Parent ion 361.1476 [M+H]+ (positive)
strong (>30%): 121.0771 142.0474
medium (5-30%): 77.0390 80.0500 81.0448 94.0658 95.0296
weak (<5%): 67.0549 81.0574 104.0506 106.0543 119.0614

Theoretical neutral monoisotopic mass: 360.1398
Candidate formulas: C9H20F3N8O2P (+1.2 ppm), C18H18F2N4O2 (+1.5 ppm), C22H26Cl2 (-2.3 ppm), C15H28ClF2O3P (-8.2 ppm), C16H26ClN2O3P (+9.3 ppm); 87 CHNOPSFCl formulas within 10 ppm
Formula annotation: C18H18F2N4O2
Q: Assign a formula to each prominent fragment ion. 142.0474 C7H6F2N+, 95.0296 C6H4F+, 81.0448 C4H5N2+, 80.0500 C5H6N+, 77.0390 C6H5+
RDB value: 11
Output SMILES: O=C(NC1CCc2[nH]ncc2C1)C1CC(=O)N(c2ccc(F)cc2F)C1
Which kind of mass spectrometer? Bruker timsTOF Pro 2
Energy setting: 60 eV
CCS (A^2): 173.0
